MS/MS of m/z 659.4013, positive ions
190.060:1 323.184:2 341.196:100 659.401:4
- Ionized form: [2M+Na]+
- Computed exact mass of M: 318.2056
- Formula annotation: C17H26N4O2
- Note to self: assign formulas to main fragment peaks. 341.196 C17H26N4NaO2+
- Functional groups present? amide, alcohol, pyrrolidine, pyrimidine
- 2D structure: CNc1nc(C)cc(C(=O)N2CCCC2C2CCCCC2O)n1
- Instrument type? Bruker timsTOF Pro 2
- CE: stepped 20/40/60 eV
- CCS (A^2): 261.4
